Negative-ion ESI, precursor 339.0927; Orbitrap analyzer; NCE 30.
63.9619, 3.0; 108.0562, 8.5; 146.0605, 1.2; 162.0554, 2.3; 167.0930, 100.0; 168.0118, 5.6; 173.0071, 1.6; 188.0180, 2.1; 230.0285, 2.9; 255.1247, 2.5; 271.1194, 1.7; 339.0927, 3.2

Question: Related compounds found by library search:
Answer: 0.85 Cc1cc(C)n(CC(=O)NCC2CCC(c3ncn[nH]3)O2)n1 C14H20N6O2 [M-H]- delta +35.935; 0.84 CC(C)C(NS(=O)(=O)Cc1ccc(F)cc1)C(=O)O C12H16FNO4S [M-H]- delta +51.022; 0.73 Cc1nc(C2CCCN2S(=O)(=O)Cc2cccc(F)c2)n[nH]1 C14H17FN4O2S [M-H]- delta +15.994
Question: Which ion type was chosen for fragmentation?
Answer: [M-H]-
Question: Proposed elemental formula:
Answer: C14H17FN4O3S
Question: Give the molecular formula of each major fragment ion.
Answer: 168.0118 C7H6NO2S-; 167.0930 C7H11N4O-; 108.0562 C5H6N3-; 63.9619 O2S-
Question: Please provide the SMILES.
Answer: O=S(=O)(Cc1ccccc1F)NCC1CCC(c2ncn[nH]2)O1
Question: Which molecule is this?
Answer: 1-(2-fluorophenyl)-N-{[(2R,5S)-5-(1H-1,2,4-triazol-5-yl)oxolan-2-yl]methyl}methanesulfonamide
